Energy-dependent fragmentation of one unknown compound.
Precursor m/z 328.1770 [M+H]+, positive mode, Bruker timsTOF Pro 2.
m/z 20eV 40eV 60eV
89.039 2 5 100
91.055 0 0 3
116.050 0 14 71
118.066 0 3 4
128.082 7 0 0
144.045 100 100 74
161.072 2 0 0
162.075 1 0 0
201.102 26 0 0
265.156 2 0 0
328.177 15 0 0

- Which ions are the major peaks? 201.102 C12H13N2O+; 144.045 C9H6NO+; 116.050 C8H6N+
- Formula: C17H21N5O2
- Putative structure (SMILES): CN(C)Cc1nc(C(C)(C)NC(=O)c2cc3ccccc3[nH]2)no1
- So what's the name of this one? N-(2-{5-[(dimethylamino)methyl]-1,2,4-oxadiazol-3-yl}propan-2-yl)-1H-indole-2-carboxamide
